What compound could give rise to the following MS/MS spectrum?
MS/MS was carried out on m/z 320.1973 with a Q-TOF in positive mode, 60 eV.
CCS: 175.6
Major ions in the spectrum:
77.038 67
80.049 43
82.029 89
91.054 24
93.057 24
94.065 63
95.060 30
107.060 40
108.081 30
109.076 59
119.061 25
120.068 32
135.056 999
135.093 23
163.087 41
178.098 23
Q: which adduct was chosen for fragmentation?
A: [M+H]+
Q: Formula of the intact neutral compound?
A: C17H25N3O3
Q: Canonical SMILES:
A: Cn1cc(C(=O)NC2CC(O)C23CCOCC3)c(C2CCC2)n1
